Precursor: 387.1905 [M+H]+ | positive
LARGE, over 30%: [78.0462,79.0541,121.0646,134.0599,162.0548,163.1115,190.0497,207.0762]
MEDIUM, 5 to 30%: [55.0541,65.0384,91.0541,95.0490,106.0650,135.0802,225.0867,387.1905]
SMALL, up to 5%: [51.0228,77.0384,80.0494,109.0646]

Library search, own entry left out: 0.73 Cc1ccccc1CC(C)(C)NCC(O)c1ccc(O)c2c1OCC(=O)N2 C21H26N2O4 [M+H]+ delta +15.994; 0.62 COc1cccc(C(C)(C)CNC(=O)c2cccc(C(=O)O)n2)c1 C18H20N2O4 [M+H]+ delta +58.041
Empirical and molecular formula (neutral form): C21H26N2O5
Ion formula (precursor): C21H27N2O5+
What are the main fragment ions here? 207.0762 C10H11N2O3+, 190.0497 C10H8NO3+, 163.1115 C11H15O+, 162.0548 C9H8NO2+, 134.0599 C8H8NO+, 121.0646 C8H9O+, 79.0541 C6H7+, 78.0462 C6H6+
What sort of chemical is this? Benzoxazinones
Compound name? Olodaterol
Structure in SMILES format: COc1ccc(CC(C)(C)NCC(O)c2cc(O)cc3c2OCC(=O)N3)cc1
Instrument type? Orbitrap ID-X, MSn scans merged into one pseudo-MS2
Energy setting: merged NCE 15/20/30/40/60
